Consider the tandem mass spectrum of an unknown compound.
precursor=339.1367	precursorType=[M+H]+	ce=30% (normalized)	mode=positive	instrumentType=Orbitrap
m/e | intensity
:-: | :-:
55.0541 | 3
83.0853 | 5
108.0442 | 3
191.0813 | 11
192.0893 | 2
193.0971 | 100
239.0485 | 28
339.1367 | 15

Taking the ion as [M+H]+, the neutral mass is 339.1367 - 1.0073 = 338.1294 Da.
Taking C16H22N2O4S from the 34 candidates at 5 ppm (-1.8 ppm error, RDBE 7).
Explaining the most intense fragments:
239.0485 C10H11N2O3S+, loss of C6H12O
193.0971 C10H13N2O2+, loss of C6H10O2S
191.0813 C10H11N2O2+, loss of C6H12O2S
83.0853 C6H11+, loss of C10H12N2O4S
We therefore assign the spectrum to CN1CCOc2ccc(NS(=O)(=O)C3CCCCC3)cc2C1=O, a compound of formula C16H22N2O4S.
